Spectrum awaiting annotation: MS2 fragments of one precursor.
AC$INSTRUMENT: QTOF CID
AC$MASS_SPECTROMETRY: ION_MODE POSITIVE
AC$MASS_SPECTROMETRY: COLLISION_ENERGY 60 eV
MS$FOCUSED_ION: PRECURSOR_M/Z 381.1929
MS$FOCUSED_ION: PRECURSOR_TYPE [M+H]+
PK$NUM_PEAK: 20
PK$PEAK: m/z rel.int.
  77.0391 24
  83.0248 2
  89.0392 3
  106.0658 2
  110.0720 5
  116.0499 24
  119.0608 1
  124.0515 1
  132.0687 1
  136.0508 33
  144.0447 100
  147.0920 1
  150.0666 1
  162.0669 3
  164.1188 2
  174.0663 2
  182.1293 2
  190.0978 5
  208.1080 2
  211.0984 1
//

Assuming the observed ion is [M+H]+, M is 381.1929 - 1.0073 = 380.1856 Da.
Neutral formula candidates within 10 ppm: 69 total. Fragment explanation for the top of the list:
C14H24N10OS +0.3 ppm, 100%
C18H25FN4O4 -0.9 ppm, 100%
C21H24N4O3 +2.1 ppm, 100%
Rather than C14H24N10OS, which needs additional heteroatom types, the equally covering C21H24N4O3 is selected (+2.1 ppm, RDBE 12).
Product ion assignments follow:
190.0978 C10H12N3O+, loss of C11H13NO2
144.0447 C9H6NO+, loss of C12H19N3O2
136.0508 C6H6N3O+, loss of C15H19NO2
116.0499 C8H6N+, loss of C13H19N3O3
110.0720 C5H8N3+, loss of C16H17NO3
77.0391 C6H5+, loss of C15H20N4O3; phenyl
Here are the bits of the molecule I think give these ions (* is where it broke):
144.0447 *c1onc(-c2ccccc2)c1*
77.0391 *c1ccccc1
These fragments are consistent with 5-ethyl-N-[1-methyl-3-(oxan-3-yl)-1H-pyrazol-5-yl]-3-phenyl-1,2-oxazole-4-carboxamide, C21H24N4O3 (CCc1onc(-c2ccccc2)c1C(=O)Nc1cc(C2CCCOC2)nn1C).
